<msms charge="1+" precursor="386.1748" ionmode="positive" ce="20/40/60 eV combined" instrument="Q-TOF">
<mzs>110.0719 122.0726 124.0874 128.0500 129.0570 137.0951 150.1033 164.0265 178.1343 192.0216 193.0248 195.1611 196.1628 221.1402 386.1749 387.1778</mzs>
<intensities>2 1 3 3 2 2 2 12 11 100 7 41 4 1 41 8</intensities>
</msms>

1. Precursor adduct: [M+H]+
2. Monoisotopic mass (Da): 385.1669
3. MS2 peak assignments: 195.1611 C10H19N4+; 192.0216 C10H7ClNO+; 164.0265 C9H7ClN+
4. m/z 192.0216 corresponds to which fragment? C10H7ClNO+
5. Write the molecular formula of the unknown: C20H24ClN5O
6. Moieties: amide; aniline nitrogen; benzene ring; indole; piperidine; pyrazole; aryl chloride
7. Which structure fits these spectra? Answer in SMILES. n1(C)nc(C)cc1N1CCCC(NC(=O)c2c(C)[nH]c3ccc(Cl)cc23)C1
